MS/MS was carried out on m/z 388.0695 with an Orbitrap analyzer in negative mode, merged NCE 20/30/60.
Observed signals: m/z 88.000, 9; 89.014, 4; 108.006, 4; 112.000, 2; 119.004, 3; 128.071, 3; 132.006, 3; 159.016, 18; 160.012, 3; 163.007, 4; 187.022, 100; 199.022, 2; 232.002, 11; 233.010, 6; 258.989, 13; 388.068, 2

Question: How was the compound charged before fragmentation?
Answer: [M-H]-
Question: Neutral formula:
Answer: C14H14F3N5O3S
Question: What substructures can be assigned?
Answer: carboxylic acid; amide; thioether; piperidine; trifluoromethyl
Question: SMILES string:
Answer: C(=O)(CSc1ccc2nnc(C(F)(F)F)n2n1)N1CCC(C(=O)O)CC1
